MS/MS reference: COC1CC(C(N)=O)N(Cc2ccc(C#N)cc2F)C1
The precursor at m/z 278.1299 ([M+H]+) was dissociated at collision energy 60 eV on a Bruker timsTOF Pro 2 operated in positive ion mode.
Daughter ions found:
Mass: 83.0293, 107.0297, 108.0272, 134.0404
norm. int.: 2, 49, 9, 100
